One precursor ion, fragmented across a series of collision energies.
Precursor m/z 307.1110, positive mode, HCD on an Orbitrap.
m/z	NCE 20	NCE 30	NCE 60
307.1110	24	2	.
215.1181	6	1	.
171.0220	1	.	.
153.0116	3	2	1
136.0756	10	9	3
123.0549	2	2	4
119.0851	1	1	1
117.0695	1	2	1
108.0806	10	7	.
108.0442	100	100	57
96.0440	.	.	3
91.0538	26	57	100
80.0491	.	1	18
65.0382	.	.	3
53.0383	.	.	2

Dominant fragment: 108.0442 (C6H6NO+) at low energy, 91.0538 (C7H7+) at high energy.
Adduct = [M+H]+
Fragments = 136.0756 C8H10NO+; 108.0806 C7H10N+; 108.0442 C6H6NO+; 91.0538 C7H7+; 80.0491 C5H6N+
Formula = C15H18N2O3S
Smiles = CCOc1ncccc1CNS(=O)(=O)Cc1ccccc1
Name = N-[(2-ETHOXYPYRIDIN-3-YL)METHYL]-1-PHENYLMETHANESULFONAMIDE
